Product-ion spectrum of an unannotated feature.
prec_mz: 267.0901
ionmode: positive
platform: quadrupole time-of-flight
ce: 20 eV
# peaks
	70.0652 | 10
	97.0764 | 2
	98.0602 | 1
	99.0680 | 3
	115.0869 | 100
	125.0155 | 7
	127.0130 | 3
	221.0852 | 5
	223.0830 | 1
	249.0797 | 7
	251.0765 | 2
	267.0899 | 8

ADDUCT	[M+H]+
NEUTRAL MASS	266.0822
FORMULA	C13H15ClN2O2
GROUPS	amide; lactam; benzene ring; aryl chloride
SMILES	O=C(Cc1cccc(Cl)c1)NC1CCCNC1=O
